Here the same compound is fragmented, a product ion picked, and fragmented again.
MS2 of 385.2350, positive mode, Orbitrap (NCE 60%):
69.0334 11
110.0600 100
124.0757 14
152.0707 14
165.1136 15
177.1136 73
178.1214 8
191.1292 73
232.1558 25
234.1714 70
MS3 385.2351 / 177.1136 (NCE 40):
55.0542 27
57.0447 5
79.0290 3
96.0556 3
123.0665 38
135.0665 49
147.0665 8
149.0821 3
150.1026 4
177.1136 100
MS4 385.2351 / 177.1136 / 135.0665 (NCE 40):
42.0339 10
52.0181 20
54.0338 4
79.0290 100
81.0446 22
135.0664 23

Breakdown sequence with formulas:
C20H29N6O2+, minus C11H16N2O2 gives C9H13N4+, minus C3H6 gives C6H7N4+
- Which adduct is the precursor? [M+H]+
- Formula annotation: C20H28N6O2
- In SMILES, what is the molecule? CCC1CN2C=NC(N3CCN(C(=O)CCc4c(C)noc4C)CC3)=CC2=N1
- What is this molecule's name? 3-(3,5-DIMETHYL-1,2-OXAZOL-4-YL)-1-(4-{2-ETHYL-2H,3H-IMIDAZO[1,2-C]PYRIMIDIN-7-YL}PIPERAZIN-1-YL)PROPAN-1-ONE
